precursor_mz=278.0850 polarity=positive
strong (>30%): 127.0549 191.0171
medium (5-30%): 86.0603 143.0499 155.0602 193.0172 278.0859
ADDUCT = [M+H]+
FORMULA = C14H15NO3S
SMILES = O=S(=O)(c1cccc2ccccc12)N1CCOCC1
INSTRUMENT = Bruker timsTOF Pro 2
COLLISION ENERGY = 20 eV
CCS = 153.4
